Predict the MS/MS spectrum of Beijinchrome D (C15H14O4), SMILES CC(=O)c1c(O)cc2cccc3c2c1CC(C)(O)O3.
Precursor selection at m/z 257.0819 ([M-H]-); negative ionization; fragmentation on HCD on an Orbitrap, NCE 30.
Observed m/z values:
(173.0604,19) C11H9O2- | (197.0602,4) C13H9O2- | (199.0395,3) C12H7O3- | (215.0706,12) C13H11O3- | (239.0704,100) C15H11O3- | (257.0808,5) C15H13O4-
